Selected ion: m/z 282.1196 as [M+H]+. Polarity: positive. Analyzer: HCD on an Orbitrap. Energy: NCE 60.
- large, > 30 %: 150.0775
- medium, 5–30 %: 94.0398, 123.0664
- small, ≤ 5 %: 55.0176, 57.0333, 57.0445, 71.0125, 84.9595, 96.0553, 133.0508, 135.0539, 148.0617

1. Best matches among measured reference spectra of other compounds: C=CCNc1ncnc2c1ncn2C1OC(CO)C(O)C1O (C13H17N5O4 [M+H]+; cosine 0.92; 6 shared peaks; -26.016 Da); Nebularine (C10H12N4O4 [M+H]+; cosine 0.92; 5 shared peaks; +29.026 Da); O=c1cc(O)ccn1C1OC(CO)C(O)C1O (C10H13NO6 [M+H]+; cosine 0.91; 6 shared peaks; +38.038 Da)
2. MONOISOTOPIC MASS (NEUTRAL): 281.1124
3. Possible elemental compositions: C11H15N5O4 (-0.3 ppm), C13H22Cl2FN (+3.5 ppm), C6H15F4N5O3 (+4.3 ppm), C10H19NO8 (+4.5 ppm), C12H16FN5S (+4.5 ppm); 9 CHNOPSFCl formulas within 5 ppm
4. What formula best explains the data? C11H15N5O4
5. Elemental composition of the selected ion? C11H16N5O4+
6. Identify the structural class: Nucleosides, nucleotides, and analogues / Purine nucleosides
7. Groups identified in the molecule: alcohol; imidazole; pyrimidine
8. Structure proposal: CNc1ncnc2c1ncn2C1OC(CO)C(O)C1O
9. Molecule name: N6-Methyladenosine
